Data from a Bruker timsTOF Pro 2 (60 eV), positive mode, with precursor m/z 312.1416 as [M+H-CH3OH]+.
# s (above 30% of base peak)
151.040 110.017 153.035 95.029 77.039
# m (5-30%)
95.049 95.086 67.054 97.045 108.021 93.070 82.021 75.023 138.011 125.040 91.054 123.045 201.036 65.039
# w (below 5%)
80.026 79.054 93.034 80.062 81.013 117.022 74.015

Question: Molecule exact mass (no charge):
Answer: 343.1595
Question: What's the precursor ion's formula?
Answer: C16H20F2NO3+
Question: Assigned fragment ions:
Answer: 151.040 C8H7O3+; 95.086 C7H11+; 95.049 C6H7O+; 77.039 C6H5+; 67.054 C5H7+
Question: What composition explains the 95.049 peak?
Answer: C6H7O+
Question: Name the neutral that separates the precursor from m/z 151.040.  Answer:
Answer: C8H13F2N
Question: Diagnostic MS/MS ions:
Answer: 77.039 = phenyl
Question: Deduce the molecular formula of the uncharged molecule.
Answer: C17H23F2NO4
Question: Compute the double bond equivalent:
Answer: 6
Question: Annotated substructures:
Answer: amide, methoxy, benzene ring
Question: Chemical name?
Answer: 2-(difluoromethoxy)-4-methoxy-N-[(1-methoxycyclohexyl)methyl]benzamide
Question: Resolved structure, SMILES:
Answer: COc1ccc(C(=O)NCC2(OC)CCCCC2)c(OC(F)F)c1
